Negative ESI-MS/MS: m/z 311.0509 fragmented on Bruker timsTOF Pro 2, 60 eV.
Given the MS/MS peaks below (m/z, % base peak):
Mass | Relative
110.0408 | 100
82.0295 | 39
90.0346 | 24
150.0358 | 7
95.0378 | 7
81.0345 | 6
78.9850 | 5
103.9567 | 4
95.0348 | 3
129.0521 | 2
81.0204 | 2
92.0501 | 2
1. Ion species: [M-H]-
2. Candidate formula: C13H13FN2O4S
3. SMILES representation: Cc1cc(CS(=O)(=O)CC(=O)Nc2ccccc2F)no1
4. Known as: N-(2-fluorophenyl)-2-[(5-methyl-1,2-oxazol-3-yl)methanesulfonyl]acetamide
